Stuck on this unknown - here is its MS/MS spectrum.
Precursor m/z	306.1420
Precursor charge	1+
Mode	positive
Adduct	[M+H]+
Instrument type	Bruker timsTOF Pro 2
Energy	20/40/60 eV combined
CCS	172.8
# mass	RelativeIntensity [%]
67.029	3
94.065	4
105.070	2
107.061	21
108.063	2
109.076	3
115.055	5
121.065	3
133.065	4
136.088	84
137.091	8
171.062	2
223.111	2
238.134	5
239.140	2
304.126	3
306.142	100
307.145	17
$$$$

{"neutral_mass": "305.1340", "precursor_ion": "C16H18F2N3O+", "fragments": "238.134 C15H16N3+, 115.055 C9H7+, 107.061 C6H7N2+", "formula": "C16H17F2N3O", "rdbe": "9", "groups": "aniline nitrogen; benzene ring; pyrimidine", "smiles": "Cc1cc(C)nc(N2CCc3ccc(OC(F)F)cc3C2)n1"}
